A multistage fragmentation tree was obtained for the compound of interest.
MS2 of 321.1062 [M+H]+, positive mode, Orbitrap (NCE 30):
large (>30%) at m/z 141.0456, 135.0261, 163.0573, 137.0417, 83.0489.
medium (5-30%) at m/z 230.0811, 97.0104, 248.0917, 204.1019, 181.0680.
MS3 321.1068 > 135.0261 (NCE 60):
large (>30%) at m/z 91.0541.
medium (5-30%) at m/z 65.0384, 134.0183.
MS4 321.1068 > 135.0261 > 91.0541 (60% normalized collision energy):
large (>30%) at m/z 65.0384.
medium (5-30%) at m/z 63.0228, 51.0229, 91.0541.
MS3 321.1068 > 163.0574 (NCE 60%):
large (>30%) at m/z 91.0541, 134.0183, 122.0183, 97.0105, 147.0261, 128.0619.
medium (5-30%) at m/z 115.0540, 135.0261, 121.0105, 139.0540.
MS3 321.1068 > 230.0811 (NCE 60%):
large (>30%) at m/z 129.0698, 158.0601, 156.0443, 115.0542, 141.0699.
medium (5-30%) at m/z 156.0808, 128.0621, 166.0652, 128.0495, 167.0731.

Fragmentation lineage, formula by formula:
C16H18FN2O2S+ -(C8H11FN2O2)-> C8H7S+ -(CS)-> C7H7+
C16H18FN2O2S+ -(C6H7FN2O2)-> C10H11S+
MolecularFormula:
C16H17FN2O2S
Annotated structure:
O=C(NC(c1cccs1)C1CCOCC1)c1cncc(F)c1
